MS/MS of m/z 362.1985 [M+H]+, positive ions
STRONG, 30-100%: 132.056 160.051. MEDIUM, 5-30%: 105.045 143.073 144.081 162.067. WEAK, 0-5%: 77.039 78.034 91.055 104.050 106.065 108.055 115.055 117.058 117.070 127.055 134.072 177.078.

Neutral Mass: 361.1903
Formula: C21H23N5O
Diagnostic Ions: 77.039 = phenyl
Smiles: Cc1nc2c(cnn2C(C)C)cc1C(=O)NCCc1c[nH]c2ccccc12
Name: N-[2-(1H-indol-3-yl)ethyl]-6-methyl-1-(propan-2-yl)-1H-pyrazolo[3,4-b]pyridine-5-carboxamide
Instrument: Bruker timsTOF Pro 2
Collision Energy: 60 eV
Ccs: 187.0
